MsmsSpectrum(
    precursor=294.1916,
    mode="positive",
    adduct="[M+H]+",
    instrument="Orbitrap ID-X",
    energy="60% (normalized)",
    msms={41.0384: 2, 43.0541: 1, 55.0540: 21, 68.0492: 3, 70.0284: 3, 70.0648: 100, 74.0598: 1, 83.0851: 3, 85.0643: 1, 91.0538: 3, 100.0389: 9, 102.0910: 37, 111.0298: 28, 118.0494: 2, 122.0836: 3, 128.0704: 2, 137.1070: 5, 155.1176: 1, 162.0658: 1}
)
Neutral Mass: 293.1852
Formula: C14H23N5O2
Precursor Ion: C14H24N5O2+
Diagnostic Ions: 70.0648 = pyrrolinium (proline/pyrrolidine immonium)
Smiles: COC1CCN(C(=O)Nc2ncn(C3CCCCC3)n2)C1
